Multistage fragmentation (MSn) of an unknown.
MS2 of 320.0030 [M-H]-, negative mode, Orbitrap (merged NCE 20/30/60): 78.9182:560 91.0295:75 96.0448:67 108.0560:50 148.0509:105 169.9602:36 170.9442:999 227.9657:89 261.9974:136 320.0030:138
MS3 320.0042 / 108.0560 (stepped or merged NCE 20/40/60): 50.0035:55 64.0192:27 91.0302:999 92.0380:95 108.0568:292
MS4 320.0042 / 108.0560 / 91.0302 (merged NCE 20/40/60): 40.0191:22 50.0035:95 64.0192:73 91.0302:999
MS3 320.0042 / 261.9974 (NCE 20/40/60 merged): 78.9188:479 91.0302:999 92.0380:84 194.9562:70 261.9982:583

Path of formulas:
C13H11BrN3O2-, minus C8H5BrO2 gives C5H6N3-, minus H3N gives C5H3N2-
C13H11BrN3O2-, minus C2H2O2 gives C11H9BrN3-
{"formula": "C13H12BrN3O2", "smiles": "c1ccc(C=NNC(=O)COc2ccc(Br)cc2)[nH]1", "name": "2-(4-bromophenoxy)-N'-(1H-pyrrol-2-ylmethylene)acetohydrazide"}
